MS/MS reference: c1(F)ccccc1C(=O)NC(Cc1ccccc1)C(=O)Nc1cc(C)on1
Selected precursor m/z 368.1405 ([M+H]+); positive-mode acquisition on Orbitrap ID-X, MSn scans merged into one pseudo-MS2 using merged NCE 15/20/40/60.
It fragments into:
74.0150  4
75.0228  44 "C6H3+"
95.0291  10 "C6H4F+"
113.0396  16
123.0240  100 "C7H4FO+"
123.0346  24
221.1072  4 "C15H13N2+"
242.0976  42 "C15H13FNO+"
270.0925  12 "C16H13FNO2+"
